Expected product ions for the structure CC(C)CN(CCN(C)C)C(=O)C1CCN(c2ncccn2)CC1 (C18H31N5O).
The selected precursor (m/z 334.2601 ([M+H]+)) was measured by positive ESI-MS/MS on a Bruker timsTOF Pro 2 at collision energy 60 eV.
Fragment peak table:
172.088 999 C10H10N3+
108.056 657 C5H6N3+
134.072 425 C7H8N3+
160.088 331 C9H10N3+
112.076 327 C6H10NO+
162.103 261 C9H12N3+
157.064 230
94.065 200 C6H8N+
Collision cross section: 189.9
